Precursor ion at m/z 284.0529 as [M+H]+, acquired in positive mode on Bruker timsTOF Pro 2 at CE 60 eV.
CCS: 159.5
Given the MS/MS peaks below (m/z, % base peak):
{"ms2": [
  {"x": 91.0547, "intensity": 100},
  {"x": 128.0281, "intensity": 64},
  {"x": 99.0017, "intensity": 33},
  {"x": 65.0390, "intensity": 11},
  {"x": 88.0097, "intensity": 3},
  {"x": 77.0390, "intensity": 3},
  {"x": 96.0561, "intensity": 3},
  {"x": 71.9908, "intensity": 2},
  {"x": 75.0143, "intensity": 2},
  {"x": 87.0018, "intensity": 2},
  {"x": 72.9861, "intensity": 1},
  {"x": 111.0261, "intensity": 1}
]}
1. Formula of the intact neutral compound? C11H13N3O2S2
2. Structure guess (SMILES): Cc1ccc(S(=O)(=O)N(C)c2nnc(C)s2)cc1
